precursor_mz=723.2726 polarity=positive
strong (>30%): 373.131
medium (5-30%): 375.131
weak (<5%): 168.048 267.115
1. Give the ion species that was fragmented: [2M+Na]+
2. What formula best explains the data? C16H22N4O3S
3. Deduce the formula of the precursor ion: C32H44N8NaO6S2+
4. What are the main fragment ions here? 168.048 C8H10NOS+
5. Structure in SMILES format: COC1CC(c2nnc(C)o2)N(C(=O)c2csc(CC(C)C)n2)C1
6. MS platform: Bruker timsTOF Pro 2
7. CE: 60 eV
8. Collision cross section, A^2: 273.2
